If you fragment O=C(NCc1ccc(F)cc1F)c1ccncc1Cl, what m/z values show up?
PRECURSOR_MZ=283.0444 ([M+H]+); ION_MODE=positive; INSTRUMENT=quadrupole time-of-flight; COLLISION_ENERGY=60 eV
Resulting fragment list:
- Abundant [above 30% of base peak]: 78.034,79.042,114.011,127.036
- Less abundant [5-30%]: 87.000,101.020,107.029,113.003
CCS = 166.0
